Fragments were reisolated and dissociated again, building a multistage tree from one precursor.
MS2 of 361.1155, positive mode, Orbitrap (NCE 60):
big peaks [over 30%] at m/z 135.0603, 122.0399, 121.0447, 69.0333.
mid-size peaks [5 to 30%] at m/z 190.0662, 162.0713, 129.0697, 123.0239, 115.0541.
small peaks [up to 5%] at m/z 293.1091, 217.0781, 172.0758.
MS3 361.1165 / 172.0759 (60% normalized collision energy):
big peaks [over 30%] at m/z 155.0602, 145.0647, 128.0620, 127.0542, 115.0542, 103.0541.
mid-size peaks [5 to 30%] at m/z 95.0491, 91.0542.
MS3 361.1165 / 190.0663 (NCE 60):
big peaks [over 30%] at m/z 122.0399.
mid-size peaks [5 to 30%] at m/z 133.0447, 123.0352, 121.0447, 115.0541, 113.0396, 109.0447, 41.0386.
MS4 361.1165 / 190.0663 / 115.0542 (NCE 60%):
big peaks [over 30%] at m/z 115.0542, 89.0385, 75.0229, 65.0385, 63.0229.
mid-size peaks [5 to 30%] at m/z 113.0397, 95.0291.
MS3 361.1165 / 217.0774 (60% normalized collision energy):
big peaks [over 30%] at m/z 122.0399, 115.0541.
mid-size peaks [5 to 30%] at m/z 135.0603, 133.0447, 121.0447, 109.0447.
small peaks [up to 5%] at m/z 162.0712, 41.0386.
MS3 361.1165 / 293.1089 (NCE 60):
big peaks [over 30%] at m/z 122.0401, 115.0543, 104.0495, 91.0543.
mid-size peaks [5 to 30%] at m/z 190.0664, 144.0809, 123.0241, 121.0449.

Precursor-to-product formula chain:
C19H16F3N2O2+, minus C8H6F3NO gives C11H10NO+
C19H16F3N2O2+, minus C8H7F2NO gives C11H9FNO+
C19H16F3N2O2+, minus C7H6F2O gives C12H10FN2O+
C19H16F3N2O2+, minus CH2F2O gives C18H14FN2O+
Adduct	[M+H]+
Formula	C19H15F3N2O2
Smiles	O=C(NCCc1coc(-c2ccc(F)cc2)n1)C(F)(F)c1ccccc1
